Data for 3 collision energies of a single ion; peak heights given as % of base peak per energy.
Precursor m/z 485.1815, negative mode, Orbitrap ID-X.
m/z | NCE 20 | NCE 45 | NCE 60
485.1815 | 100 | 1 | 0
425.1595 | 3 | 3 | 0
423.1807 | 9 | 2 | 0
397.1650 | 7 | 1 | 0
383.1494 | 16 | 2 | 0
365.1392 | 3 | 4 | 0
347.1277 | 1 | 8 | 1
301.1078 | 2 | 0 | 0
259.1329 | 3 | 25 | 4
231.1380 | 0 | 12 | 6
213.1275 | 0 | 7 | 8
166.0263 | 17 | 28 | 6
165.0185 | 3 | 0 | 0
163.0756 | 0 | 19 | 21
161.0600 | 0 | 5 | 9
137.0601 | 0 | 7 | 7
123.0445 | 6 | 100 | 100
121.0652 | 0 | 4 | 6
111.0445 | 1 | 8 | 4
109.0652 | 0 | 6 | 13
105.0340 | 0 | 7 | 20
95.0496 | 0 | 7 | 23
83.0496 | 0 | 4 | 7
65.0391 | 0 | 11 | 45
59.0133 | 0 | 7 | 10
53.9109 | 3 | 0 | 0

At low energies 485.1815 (C26H29O9-) dominates the spectrum; 123.0445 (C7H7O2-) does so at high energies.
Fragmented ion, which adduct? [M-H]-
Which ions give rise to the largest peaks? 383.1494 C22H23O6-; 259.1329 C16H19O3-; 231.1380 C15H19O2-; 166.0263 C8H6O4-; 163.0756 C10H11O2-; 123.0445 C7H7O2-; 109.0652 C7H9O-; 105.0340 C7H5O-
Q: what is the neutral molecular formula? C26H30O9
Class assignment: Lipids and lipid-like molecules > Steroids and steroid derivatives
Predicted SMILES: CC1(C)OC2CC(=O)OCC23C1C(=O)C(O)C1(C)C3CCC2(C)C(c3ccoc3)OC(=O)C3OC321
Which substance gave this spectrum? Rutaevin
